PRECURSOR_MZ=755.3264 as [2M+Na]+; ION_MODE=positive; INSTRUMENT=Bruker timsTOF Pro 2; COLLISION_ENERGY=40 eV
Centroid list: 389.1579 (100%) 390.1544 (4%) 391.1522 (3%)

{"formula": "C18H21F3N4O", "precursor_ion": "C36H42F6N8NaO2+"}
